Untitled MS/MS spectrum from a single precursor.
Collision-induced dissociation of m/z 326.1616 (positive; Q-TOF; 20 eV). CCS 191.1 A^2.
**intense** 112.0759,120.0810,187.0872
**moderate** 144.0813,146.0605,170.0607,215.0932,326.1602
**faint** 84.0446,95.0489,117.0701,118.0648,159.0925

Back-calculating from [M+H]+, 326.1616 - 1.0073 yields a neutral mass of 325.1543 Da.
Mass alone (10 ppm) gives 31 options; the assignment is C17H19N5O2, error +1.4 ppm, RDBE 11.
Candidate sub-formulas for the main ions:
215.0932 C11H11N4O+, loss of C6H9NO
170.0607 C11H8NO+, loss of C6H12N4O
146.0605 C9H8NO+, loss of C8H12N4O
144.0813 C10H10N+, loss of C7H10N4O2
120.0810 C8H10N+, loss of C9H10N4O2
112.0759 C6H10NO+, loss of C11H10N4O
95.0489 C6H7O+, loss of C11H13N5O
84.0446 C4H6NO+, loss of C13H14N4O
Likely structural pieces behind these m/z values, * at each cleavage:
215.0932 *C(C)c1ccc(-n2cc(C(N)=O)nn2)cc1
146.0605 *C(=O)NC(C)c1ccc(*)cc1
120.0810 *NC(C)c1ccc(*)cc1
112.0759 *NC(=O)C=C1CCC1
This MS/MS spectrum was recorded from CC(NC(=O)C=C1CCC1)c1ccc(-n2cc(C(N)=O)nn2)cc1, which has the formula C17H19N5O2.
Spatial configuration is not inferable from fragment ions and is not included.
